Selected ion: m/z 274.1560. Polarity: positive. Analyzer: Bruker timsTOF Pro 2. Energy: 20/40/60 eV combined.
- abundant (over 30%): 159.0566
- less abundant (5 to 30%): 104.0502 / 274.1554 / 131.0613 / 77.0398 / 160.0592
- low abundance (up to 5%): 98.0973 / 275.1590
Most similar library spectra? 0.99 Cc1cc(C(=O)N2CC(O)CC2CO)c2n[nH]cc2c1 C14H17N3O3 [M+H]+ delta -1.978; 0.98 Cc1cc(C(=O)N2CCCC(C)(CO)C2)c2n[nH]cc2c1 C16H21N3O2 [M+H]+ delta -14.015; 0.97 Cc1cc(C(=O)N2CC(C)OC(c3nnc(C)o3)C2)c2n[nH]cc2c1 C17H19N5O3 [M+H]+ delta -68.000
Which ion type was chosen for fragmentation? [M+H]+
Monoisotopic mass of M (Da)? 273.1477
Formulas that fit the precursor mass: C10H22F3N3S (+0.3 ppm), C14H24ClNO2 (-3.1 ppm), C15H19N3O2 (+3.6 ppm), C8H16FN9O (+9.3 ppm); 14 CHNOPSFCl formulas within 10 ppm
Write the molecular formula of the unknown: C15H19N3O2
Key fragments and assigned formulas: 159.0566 C9H7N2O+; 131.0613 C8H7N2+; 104.0502 C7H6N+; 77.0398 C6H5+
Proposed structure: Cc1cc(C(=O)N2CCC(CO)CC2)c2n[nH]cc2c1
